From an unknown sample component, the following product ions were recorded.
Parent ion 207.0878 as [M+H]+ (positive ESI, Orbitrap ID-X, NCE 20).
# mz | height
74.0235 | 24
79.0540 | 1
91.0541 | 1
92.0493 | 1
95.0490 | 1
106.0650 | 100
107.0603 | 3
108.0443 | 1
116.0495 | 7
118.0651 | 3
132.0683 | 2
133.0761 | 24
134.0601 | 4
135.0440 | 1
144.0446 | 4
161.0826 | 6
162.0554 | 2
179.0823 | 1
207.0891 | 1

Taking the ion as [M+H]+, the neutral mass is 207.0878 - 1.0073 = 206.0805 Da.
Accurate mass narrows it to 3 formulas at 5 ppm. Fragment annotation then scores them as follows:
C9H10N4O2 +0.7 ppm, 100%
C9H18OS2 +3.0 ppm, 0%
C6H11FN4O3 -4.8 ppm, 83%
Record: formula C9H10N4O2; mass accuracy +0.7 ppm; RDBE 7; chosen by fragment support.
Subformula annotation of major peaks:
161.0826 C8H9N4+, loss of formic acid (or H2O + CO) (CH2O2)
144.0446 C9H6NO+, loss of H5N3O
134.0601 C8H8NO+, loss of CH3N3O
116.0495 C8H6N+, loss of CH5N3O2
74.0235 C2H4NO2+, loss of C7H7N3
Matched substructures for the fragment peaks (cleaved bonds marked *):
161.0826 *C(N)Cc1ccc(N=[N+]=[N-])cc1
144.0446 *C(=O)C(N)Cc1ccc(*)cc1
116.0495 *c1ccc(CC(*)N)cc1
74.0235 *C(N)C(=O)O
Output: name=4-Azido-L-phenylalanine; formula=C9H10N4O2; smiles=[N-]=[N+]=Nc1ccc(CC(N)C(=O)O)cc1
